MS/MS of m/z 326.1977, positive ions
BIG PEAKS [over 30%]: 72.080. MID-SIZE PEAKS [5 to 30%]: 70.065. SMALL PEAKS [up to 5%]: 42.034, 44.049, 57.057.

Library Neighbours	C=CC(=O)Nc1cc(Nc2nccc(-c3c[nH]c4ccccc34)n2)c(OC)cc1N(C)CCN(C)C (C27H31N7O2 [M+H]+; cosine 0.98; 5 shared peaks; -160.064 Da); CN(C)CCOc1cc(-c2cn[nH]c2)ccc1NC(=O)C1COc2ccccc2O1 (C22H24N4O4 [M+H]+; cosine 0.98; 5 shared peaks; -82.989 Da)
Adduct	[M+H]+
Neutral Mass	325.1903
Formula	C18H23N5O
Groups	amide; tertiary amine; benzene ring; imidazole
Smiles	CN(C)CCn1cnc2cc(NC(=O)CCn3cccc3)ccc21
Instrument	Orbitrap ID-X
Collision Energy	NCE 60
